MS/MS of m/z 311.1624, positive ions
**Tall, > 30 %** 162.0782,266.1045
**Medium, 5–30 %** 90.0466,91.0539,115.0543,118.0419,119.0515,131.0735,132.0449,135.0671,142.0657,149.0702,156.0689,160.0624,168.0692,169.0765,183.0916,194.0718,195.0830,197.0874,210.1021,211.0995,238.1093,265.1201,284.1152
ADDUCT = [M+H]+
CANDIDATE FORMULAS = C14H27ClO5 (+1.4 ppm), C16H18N6O (+2.9 ppm), C15H23ClN4O (-3.0 ppm), C11H24FN4O3P (-6.1 ppm), C13H22N6OS (-7.9 ppm); 32 CHNOPSFCl formulas within 10 ppm
FORMULA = C16H18N6O
FRAGMENTS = 266.1045 C14H12N5O+; 238.1093 C13H12N5+; 162.0782 C7H8N5+; 160.0624 C7H6N5+; 142.0657 C10H8N+; 135.0671 C6H7N4+; 131.0735 C9H9N+; 119.0515 C8H7O+
SMILES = CCNC(=O)c1cccc(CNc2ccc3nc(C)nn3n2)c1
INSTRUMENT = Bruker timsTOF Pro 2
COLLISION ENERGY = 40 eV
CCS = 168.6
